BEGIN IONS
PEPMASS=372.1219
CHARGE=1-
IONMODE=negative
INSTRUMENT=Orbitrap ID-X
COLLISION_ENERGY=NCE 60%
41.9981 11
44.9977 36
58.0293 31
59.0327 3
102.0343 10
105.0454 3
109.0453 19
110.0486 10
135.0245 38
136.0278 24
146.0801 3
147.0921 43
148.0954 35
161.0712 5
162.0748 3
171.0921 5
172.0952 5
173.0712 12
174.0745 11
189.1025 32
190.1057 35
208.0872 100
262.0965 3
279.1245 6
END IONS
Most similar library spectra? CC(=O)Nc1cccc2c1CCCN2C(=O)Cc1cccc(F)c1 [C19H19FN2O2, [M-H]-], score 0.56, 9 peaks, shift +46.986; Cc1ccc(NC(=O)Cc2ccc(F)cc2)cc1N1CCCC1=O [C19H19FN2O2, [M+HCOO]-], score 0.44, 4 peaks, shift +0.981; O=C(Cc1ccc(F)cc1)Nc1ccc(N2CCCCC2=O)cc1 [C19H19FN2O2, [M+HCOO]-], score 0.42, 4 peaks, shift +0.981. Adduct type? [M+Cl]-. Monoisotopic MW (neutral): 337.1539. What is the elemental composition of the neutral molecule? C18H19N5O2. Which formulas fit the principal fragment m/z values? 208.0872 C13H10N3-, 147.0921 C9H11N2-, 58.0293 C2H4NO-. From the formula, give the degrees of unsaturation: 12. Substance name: N-[4-(1H-indazol-1-yl)phenyl]-3-[(methylcarbamoyl)amino]propanamide. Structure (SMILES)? CNC(=O)NCCC(=O)Nc1ccc(-n2ncc3ccccc32)cc1.
